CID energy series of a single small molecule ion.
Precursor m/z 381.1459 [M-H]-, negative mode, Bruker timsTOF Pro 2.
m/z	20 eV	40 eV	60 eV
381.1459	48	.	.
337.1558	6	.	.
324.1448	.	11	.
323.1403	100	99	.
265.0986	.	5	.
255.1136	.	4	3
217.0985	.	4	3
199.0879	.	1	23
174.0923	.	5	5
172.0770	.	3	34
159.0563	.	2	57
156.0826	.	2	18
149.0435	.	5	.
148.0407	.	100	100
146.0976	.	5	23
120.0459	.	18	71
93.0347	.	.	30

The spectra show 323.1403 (C19H19N2O3-) as the strongest signal at low energy, with 148.0407 (C8H6NO2-) taking its place at high energy.
Major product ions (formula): 323.1403 C19H19N2O3-, 199.0879 C12H11N2O-, 172.0770 C11H10NO-, 159.0563 C9H7N2O-, 156.0826 C11H10N-, 148.0407 C8H6NO2-, 146.0976 C10H12N-, 120.0459 C7H6NO-
Which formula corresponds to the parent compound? C21H22N2O5
What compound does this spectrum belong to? 2-[3-({[5-methyl-2-(2-oxopyrrolidin-1-yl)phenyl]formamido}methyl)phenoxy]acetic acid
SMILES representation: Cc1ccc(N2CCCC2=O)c(C(=O)NCc2cccc(OCC(=O)O)c2)c1
